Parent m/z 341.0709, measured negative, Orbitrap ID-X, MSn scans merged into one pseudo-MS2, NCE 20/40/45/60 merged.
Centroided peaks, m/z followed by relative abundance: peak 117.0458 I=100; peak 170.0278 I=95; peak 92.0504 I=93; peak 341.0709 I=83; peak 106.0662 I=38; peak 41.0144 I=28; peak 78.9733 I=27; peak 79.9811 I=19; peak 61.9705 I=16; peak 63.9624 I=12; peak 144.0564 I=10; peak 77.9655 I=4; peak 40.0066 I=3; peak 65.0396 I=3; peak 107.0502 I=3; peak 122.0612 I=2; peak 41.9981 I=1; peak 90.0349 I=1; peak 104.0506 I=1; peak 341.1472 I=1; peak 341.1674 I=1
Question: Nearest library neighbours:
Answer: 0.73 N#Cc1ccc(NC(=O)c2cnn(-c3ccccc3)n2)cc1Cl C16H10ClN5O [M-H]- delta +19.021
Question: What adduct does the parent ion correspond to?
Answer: [M-H]-
Question: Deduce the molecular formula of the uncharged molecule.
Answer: C16H14N4O3S
Question: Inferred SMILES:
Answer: C(=O)(NS(=O)(=O)c1ccc(C)cc1)c1cnn(-c2ccccc2)n1
